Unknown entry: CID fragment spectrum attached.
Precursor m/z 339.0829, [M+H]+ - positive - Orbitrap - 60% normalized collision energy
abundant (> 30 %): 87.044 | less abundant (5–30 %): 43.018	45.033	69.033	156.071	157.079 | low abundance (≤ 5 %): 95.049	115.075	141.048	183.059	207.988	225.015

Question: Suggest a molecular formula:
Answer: C15H18N2O3S2
Question: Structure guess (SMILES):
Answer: CCOC(=O)CCCSc1nc2sc3c(c2c(=O)[nH]1)CCC3
